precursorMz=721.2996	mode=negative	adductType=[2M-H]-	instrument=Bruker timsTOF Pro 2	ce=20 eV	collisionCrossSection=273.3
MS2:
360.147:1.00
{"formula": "C20H19N5O2"}
